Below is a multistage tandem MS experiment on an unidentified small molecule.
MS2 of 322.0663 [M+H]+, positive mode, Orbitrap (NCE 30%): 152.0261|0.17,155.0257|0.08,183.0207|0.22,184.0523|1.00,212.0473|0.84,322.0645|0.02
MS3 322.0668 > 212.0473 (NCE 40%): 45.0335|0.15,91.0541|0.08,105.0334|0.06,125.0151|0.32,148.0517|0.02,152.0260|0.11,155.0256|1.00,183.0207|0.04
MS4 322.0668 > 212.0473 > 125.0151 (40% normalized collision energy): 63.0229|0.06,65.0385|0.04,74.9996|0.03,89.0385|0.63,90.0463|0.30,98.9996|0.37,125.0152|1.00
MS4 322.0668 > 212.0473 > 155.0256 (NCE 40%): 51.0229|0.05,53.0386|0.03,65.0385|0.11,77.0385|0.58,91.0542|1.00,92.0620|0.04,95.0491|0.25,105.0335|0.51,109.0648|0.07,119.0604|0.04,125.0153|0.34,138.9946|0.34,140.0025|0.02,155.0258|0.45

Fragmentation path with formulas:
C16H17ClNO2S+ -(C6H6S)-> C10H11ClNO2+ -(C3H5NO2)-> C7H6Cl+
C16H17ClNO2S+ -(C6H6S)-> C10H11ClNO2+ -(C2H3NO)-> C8H8ClO+
Question: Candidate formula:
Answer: C16H16ClNO2S
Question: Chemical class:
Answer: Organic acids and derivatives > Carboxylic acids and derivatives > Amino acids, peptides, and analogues
Question: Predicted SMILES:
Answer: COC(=O)C(c1ccccc1Cl)N1CCc2ccsc2C1
